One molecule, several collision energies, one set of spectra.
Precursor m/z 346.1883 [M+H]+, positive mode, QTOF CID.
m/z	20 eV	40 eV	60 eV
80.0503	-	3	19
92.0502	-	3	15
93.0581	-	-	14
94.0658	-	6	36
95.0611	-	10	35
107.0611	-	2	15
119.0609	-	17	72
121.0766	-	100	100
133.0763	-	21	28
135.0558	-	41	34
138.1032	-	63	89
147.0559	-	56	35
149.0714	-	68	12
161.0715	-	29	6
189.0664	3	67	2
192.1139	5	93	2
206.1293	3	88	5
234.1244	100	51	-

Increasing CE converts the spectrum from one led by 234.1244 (C12H16N3O2+) to one led by 121.0766 (C7H9N2+).
- Which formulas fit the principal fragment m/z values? 234.1244 C12H16N3O2+; 206.1293 C11H16N3O+; 192.1139 C10H14N3O+; 189.0664 C10H9N2O2+; 161.0715 C9H9N2O+; 149.0714 C8H9N2O+; 147.0559 C8H7N2O+; 138.1032 C7H12N3+
- So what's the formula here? C17H23N5O3
- Structure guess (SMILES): CCN1C(=O)CCC(C(=O)N(C)Cc2ccon2)C1c1cnn(C)c1
- Structure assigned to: 1-ethyl-N-methyl-2-(1-methyl-1H-pyrazol-4-yl)-N-[(1,2-oxazol-3-yl)methyl]-6-oxopiperidine-3-carboxamide
